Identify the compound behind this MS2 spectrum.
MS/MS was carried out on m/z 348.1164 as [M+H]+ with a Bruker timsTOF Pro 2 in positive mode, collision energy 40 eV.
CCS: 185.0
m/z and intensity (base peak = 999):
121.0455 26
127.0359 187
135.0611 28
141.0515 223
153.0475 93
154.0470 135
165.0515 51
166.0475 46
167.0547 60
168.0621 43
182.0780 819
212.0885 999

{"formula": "C17H15F2N3O3", "smiles": "Fc1cc(C2CN(Cc3nnc(-c4ccco4)o3)CCO2)ccc1F"}
